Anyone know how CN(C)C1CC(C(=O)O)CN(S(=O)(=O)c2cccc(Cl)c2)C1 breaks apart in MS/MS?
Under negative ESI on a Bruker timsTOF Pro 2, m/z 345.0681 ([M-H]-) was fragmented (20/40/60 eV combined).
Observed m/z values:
strong (>30%): 174.9630 301.0792
medium (5-30%): 111.0013 189.9736 256.0217 345.0697
weak (<5%): 245.0154
